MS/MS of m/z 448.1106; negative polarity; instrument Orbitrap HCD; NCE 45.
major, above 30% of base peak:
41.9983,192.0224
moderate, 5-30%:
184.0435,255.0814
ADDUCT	[M-H]-
CANDIDATE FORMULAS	C21H24ClN3O4S (+0.6 ppm), C14H23F3N3O8P (+0.9 ppm), C23H15N9S (+1.7 ppm), C22H17ClFN7O (+2.6 ppm), C13H23Cl2F2N7O4 (+4.9 ppm); 141 CHNOPSFCl formulas within 5 ppm
FORMULA	C21H24ClN3O4S
RDBE	11
SMILES	CCN(CC)S(=O)(=O)c1ccc(C(=O)NC2CC(=O)N(c3ccc(Cl)cc3)C2)cc1
